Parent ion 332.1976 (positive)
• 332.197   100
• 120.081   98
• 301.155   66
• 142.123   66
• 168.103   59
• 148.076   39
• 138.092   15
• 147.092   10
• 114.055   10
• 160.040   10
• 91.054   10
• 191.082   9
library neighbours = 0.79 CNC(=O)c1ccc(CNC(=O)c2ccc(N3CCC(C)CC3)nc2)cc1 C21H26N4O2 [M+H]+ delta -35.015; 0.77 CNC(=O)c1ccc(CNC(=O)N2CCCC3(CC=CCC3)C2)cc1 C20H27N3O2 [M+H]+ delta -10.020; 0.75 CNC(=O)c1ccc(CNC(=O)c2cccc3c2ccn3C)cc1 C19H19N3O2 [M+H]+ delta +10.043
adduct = [M+H]+
neutral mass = 331.1896
formula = C18H25N3O3
smiles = CNC(=O)c1ccc(CNC(=O)N2CCC3(CCCOC3)C2)cc1
instrument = Bruker timsTOF Pro 2
collision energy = 20/40/60 eV combined
ccs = 182.7
